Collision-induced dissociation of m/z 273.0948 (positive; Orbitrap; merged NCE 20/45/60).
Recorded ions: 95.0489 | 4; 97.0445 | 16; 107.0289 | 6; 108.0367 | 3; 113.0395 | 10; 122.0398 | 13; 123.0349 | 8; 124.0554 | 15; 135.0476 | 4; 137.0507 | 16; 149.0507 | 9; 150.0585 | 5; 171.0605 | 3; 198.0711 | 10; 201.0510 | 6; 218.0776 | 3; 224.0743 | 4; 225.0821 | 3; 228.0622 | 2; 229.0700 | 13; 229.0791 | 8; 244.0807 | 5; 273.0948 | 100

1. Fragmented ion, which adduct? [M+H]+
2. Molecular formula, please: C14H10F2N4
3. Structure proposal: Nc1c(-c2ccc(F)cc2)nnn1-c1ccccc1F
